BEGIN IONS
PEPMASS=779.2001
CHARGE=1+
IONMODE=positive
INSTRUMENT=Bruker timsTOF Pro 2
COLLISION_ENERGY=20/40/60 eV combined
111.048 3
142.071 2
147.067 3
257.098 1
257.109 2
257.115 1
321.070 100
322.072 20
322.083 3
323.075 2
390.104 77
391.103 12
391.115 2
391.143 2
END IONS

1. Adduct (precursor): [2M+H]+
2. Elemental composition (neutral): C17H16FN5O3S
3. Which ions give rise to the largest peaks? 321.070 C15H14FN2O3S+
4. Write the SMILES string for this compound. O=C(NCCn1ccnn1)c1cccc(S(=O)(=O)Nc2ccc(F)cc2)c1
